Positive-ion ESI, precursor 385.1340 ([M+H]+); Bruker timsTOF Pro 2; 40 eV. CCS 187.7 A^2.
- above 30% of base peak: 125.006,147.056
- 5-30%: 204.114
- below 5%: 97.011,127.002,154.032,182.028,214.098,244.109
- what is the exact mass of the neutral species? 384.1256
- Formula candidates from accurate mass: C11H19ClF6N6 (+0.9 ppm), C19H20N4O3S (+2.9 ppm), C12H14F6N8 (+5.6 ppm), C16H22Cl2N6O (+9.1 ppm), C11H19F3N8O2S (-9.5 ppm); 133 CHNOPSFCl formulas within 10 ppm
- Predicted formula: C19H20N4O3S
- Groups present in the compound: amide; benzene ring; thiophene; pyrimidine
- SMILES: CCN(Cc1nc2ccccc2c(=O)[nH]1)C(=O)CNC(=O)c1ccc(C)s1
